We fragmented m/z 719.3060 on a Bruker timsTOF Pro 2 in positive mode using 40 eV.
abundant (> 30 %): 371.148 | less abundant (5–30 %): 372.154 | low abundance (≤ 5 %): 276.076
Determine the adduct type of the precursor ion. [2M+Na]+. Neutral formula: C20H20N4O2. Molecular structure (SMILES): Cc1ccc(C(=O)Nc2ccccc2C(=O)NCc2cccnc2)n1C.
